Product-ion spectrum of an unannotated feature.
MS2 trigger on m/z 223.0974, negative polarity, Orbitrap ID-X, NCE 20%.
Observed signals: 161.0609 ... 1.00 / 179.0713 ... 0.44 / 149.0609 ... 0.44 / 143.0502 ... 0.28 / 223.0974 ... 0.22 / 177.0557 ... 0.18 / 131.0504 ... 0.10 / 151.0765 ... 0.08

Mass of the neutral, [M-H]- basis: 223.0974 + 1.0073 = 224.1047 Da
The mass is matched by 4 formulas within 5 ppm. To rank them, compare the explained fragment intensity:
C12H16O4 -0.8 ppm, 89%
C6H17N4O3P +3.8 ppm, 89%
C10H18F2OS +0.2 ppm, 25%
C7H17ClN4O2 +3.0 ppm, 0%
Candidate C12H16O4 preferred (-0.8 ppm, RDBE 5); candidates such as C6H17N4O3P achieve the same coverage only with more heteroatom kinds.
Major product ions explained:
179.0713 C10H11O3-, loss of C2H4O
177.0557 C10H9O3-, loss of C2H6O
161.0609 C10H9O2-, loss of C2H6O2
151.0765 C9H11O2-, loss of C3H4O2
149.0609 C9H9O2-, loss of C3H6O2
143.0502 C10H7O-, loss of C2H8O3
131.0504 C9H7O-, loss of C3H8O3
Q: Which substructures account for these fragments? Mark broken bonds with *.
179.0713 *C(O)C=Cc1cccc(O)c1CO
177.0557 *C(O)C=Cc1cccc(O)c1CO
151.0765 *C=Cc1cccc(O)c1CO
149.0609 *C=Cc1cccc(O)c1CO
Name: Sordariol; Formula: C12H16O4; SMILES: CC(O)C(O)C=Cc1cccc(O)c1CO
What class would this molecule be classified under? Cinnamyl alcohols
Known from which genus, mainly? Sordaria
